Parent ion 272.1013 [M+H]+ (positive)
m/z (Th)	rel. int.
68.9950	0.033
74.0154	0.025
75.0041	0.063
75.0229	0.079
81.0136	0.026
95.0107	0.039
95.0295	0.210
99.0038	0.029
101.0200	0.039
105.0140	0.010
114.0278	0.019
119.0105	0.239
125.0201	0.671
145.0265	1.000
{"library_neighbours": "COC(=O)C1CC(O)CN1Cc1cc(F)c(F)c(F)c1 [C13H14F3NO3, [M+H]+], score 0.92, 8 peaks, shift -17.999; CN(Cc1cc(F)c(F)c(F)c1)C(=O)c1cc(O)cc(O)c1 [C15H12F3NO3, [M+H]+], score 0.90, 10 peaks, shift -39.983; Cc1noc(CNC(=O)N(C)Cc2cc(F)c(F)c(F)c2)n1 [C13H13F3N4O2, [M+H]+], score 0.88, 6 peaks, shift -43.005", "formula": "C12H12F3N3O", "smiles": "CC(C)c1nnc(NCc2cc(F)c(F)c(F)c2)o1", "instrument": "Bruker timsTOF Pro 2", "collision_energy": "60 eV", "ccs": "160.3"}
